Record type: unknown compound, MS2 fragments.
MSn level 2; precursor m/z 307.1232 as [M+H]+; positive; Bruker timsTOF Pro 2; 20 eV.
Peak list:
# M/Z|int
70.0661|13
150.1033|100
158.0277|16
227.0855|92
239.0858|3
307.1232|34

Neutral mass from [M+H]+: 307.1232 - 1.0073 = 306.1159 Da.
formula_candidates=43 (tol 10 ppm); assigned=C14H18N4O2S; error=+2.9 ppm; rdbe=8
Top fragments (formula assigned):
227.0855 C10H15N2O2S+, loss of C4H4N2
158.0277 C6H8NO2S+, loss of C8H11N3
150.1033 C8H12N3+, loss of C6H7NO2S
70.0661 C4H8N+, loss of C10H11N3O2S; pyrrolinium (proline/pyrrolidine immonium)
Fragment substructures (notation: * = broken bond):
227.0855 *N1CCCC1c1nc(C(=O)OCC)cs1
158.0277 *c1nc(C(=O)OCC)cs1
150.1033 *C1CCCN1Cc1ncc[nH]1
70.0661 *C1CCCN1*
Assigned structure CCOC(=O)c1csc(C2CCCN2Cc2ncc[nH]2)n1; molecular formula C14H18N4O2S.
